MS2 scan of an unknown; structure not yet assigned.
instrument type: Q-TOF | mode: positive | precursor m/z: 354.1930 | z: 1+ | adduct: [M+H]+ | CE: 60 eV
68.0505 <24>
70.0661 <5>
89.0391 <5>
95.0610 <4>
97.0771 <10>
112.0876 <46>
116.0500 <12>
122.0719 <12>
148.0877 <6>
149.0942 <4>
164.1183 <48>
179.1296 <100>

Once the [M+H]+ adduct is accounted for, M = 354.1930 - 1.0073 = 353.1857 Da.
formula_candidates=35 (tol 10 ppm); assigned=C19H23N5O2; error=+1.6 ppm; rdbe=11
Fragments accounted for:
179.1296 C9H15N4+, loss of C10H9NO2
164.1183 C9H14N3+, loss of C10H10N2O2
148.0877 C8H10N3+, loss of C11H14N2O2
122.0719 C6H8N3+, loss of C13H16N2O2
116.0500 C8H6N+, loss of C11H18N4O2
112.0876 C5H10N3+, loss of C14H14N2O2
89.0391 C7H5+, loss of C12H19N5O2
70.0661 C4H8N+, loss of C15H16N4O2
68.0505 C4H6N+, loss of C15H18N4O2
Fragment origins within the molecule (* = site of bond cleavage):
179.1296 *NC1CCCn2nc(C(C)C)nc21
164.1183 *C1CCCn2nc(C(C)C)nc21
116.0500 *c1ccc(CC#N)cc1
112.0876 *c1nc(C(C)C)nn1*
Confirmed: CC(C)c1nc2n(n1)CCCC2NC(=O)COc1ccc(CC#N)cc1 (C19H23N5O2).
